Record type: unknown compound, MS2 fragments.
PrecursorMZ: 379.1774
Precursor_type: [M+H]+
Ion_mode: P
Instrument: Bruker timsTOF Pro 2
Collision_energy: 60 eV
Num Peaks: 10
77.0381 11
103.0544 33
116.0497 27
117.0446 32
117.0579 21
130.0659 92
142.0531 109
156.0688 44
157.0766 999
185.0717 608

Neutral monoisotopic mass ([M+H]+): 379.1774 - 1.0073 = 378.1701 Da
Accurate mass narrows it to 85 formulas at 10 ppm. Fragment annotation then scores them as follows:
C18H23FN4O4 -0.6 ppm, 98%
C14H22N10OS +0.7 ppm, 98%
C19H27N2O4P -1.9 ppm, 98%
C20H27ClN2O3 -2.4 ppm, 98%
C21H22N4O3 +2.5 ppm, 98%
Rather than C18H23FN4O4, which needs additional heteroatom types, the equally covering C21H22N4O3 is selected (+2.5 ppm, RDBE 13).
The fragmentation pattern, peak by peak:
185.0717 C11H9N2O+, loss of C10H14N2O2
157.0766 C10H9N2+, loss of C11H14N2O3
156.0688 C10H8N2+, loss of C11H15N2O3
142.0531 C9H6N2+, loss of C12H17N2O3
130.0659 C9H8N+, loss of C12H15N3O3
Proposed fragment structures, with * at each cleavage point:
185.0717 *C(=O)c1ccc2nc(C)c(C)nc2c1
157.0766 *c1ccc2nc(C)c(C)nc2c1
156.0688 *c1ccc2nc(C)c(C)nc2c1
Our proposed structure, c1cc(OCC(=O)N(C)C)ccc1NC(=O)c1ccc2nc(C)c(C)nc2c1, matches the formula C21H22N4O3.
